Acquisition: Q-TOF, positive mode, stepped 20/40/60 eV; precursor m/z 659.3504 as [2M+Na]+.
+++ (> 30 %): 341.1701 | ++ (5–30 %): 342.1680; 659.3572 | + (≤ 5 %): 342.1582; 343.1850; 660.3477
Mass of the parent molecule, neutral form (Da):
318.1804
From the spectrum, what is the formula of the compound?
C15H22N6O2
Which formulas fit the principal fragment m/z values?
341.1701 C15H22N6NaO2+
